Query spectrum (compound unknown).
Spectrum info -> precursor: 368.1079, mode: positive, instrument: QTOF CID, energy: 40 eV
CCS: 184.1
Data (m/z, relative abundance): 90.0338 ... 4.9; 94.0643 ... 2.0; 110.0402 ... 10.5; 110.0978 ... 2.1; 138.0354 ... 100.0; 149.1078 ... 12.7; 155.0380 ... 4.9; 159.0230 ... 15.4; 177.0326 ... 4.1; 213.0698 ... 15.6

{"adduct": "[M+H]+", "formula": "C16H18FN3O4S", "name": "4-[1-(cyclopropylmethyl)-2-ethyl-1H-imidazole-4-sulfonamido]-3-fluorobenzoic acid", "smiles": "CCc1nc(S(=O)(=O)Nc2ccc(C(=O)O)cc2F)cn1CC1CC1"}
